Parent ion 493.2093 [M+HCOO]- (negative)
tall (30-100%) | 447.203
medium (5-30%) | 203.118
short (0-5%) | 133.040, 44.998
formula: C25H28N4O4
neutral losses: CH2O2 (formic acid from the adduct) to 447.203
smiles: COc1ccccc1-c1noc(CCCC(=O)Nc2ccc(C(=O)N3CCCCC3)cc2)n1
instrument: Orbitrap ID-X
collision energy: NCE 20%
